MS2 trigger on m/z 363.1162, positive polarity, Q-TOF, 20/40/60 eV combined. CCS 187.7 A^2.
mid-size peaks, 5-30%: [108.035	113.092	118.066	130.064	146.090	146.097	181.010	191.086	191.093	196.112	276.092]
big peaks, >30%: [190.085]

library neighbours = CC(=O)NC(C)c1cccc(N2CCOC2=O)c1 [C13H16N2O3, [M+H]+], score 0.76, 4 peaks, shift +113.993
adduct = [M+H]+
formula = C18H16F2N2O4
fragments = 191.093 C11H13NO2+, 190.085 C11H12NO2+, 181.010 C9H3F2O2+, 130.064 C9H8N+, 118.066 C8H8N+
rdbe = 11
smiles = CC(NC(=O)c1c(O)cc(F)cc1F)c1ccc(N2CCOC2=O)cc1
name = 2,4-difluoro-6-hydroxy-N-{1-[4-(2-oxo-1,3-oxazolidin-3-yl)phenyl]ethyl}benzamide
